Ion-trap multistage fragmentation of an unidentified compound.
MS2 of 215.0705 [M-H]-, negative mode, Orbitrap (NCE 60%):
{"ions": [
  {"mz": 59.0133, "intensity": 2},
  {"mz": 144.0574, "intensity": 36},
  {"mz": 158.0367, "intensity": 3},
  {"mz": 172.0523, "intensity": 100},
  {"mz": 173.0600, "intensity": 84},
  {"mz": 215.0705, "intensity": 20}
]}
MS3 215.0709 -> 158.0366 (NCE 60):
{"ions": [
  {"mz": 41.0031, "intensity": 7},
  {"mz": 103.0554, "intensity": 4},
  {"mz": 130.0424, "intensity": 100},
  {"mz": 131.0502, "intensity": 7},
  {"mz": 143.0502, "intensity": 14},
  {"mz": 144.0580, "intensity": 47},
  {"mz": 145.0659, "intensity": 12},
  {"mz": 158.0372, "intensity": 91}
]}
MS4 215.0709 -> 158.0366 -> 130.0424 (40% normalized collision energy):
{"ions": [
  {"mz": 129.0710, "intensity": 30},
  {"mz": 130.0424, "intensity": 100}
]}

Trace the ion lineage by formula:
C13H11O3- -(C3H5O)-> C10H6O2- -(CO)-> C9H6O-
FORMULA	C13H12O3
SMILES	CC(=O)c1c(C)cc2cccc(O)c2c1O
NAME	Nepodin
REPORTED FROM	Rumex japonicus, Stypandra glauca, Rumex nepalensis and others
